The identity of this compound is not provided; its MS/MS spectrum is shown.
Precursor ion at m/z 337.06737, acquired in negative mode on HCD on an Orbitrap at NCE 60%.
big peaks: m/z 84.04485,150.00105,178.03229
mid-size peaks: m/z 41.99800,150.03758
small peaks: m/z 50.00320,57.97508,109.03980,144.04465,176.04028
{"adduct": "[M-H]-", "neutral_mass": "338.0759", "precursor_ion": "C15H17N2O3S2-", "fragments": "178.03229 C9H8NOS-, 150.03758 C8H8NS-, 150.00105 C7H4NOS-, 84.04485 C4H6NO-, 41.99800 CNO-", "diagnostic_ions": "41.99800 = cyanate", "formula": "C15H18N2O3S2", "rdbe": "8", "groups": "ester; amide; methoxy; aniline nitrogen; thiophene", "smiles": "COC(=O)c1c(NC(=S)NC(=O)C2CC2)sc2c1CCCC2"}
